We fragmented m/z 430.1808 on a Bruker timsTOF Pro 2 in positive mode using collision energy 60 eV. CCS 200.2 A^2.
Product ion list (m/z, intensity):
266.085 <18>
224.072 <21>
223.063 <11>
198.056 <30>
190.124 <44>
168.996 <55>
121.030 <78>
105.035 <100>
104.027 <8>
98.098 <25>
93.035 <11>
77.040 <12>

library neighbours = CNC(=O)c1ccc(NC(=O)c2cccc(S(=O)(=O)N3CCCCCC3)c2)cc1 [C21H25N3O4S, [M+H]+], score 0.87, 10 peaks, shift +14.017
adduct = [M+H]+
formula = C22H27N3O4S
rdbe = 11
smiles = CN(C)C(=O)c1ccc(NC(=O)c2cccc(S(=O)(=O)N3CCCCCC3)c2)cc1
